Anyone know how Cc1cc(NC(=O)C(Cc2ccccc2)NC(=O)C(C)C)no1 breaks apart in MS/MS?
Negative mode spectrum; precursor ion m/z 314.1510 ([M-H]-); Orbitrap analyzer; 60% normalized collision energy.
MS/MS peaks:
41.014; 4 / 41.998; 6 CNO- / 82.016; 6 / 82.029; 7 / 86.060; 3 / 91.054; 2 / 96.019; 100 / 96.032; 18 / 97.040; 19 / 110.035; 5 / 124.063; 6
